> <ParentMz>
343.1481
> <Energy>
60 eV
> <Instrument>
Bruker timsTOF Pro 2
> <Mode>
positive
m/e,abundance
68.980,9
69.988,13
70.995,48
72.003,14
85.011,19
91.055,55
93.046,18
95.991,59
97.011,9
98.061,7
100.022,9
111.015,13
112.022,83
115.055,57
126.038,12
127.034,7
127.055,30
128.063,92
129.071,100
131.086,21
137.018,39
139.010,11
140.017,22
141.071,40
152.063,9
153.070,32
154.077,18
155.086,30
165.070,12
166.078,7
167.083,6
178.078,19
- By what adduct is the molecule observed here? [M+H]+
- Which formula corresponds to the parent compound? C19H22N2O2S
- Are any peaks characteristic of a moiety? 91.055 = benzyl/tropylium
- Deduced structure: COCc1nc(C)c(C(=O)NCC2C3CCc4ccccc4C32)s1
